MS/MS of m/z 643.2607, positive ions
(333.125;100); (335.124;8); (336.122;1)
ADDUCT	[2M+Na]+
NEUTRAL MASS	310.1351
FORMULA	C15H22N2O3S
INSTRUMENT	Bruker timsTOF Pro 2
COLLISION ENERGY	20/40/60 eV combined
CCS	252.3
